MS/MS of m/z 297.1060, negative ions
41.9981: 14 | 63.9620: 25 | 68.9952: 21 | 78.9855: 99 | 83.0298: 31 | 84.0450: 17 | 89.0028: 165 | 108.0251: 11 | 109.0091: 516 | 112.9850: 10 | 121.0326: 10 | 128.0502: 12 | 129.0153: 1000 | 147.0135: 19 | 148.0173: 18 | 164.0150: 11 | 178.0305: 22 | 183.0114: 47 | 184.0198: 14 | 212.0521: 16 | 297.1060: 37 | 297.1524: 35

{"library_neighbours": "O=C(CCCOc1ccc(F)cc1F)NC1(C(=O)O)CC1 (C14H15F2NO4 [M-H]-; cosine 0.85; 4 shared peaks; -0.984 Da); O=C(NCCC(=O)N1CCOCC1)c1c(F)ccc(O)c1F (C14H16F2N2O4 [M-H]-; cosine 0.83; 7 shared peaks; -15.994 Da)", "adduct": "[M-H]-", "neutral_mass": "298.1129", "formula": "C14H16F2N2O3", "smiles": "CC(CN1CCCC1=O)NC(=O)c1c(F)ccc(O)c1F", "instrument": "Orbitrap ID-X", "collision_energy": "45% (normalized)"}
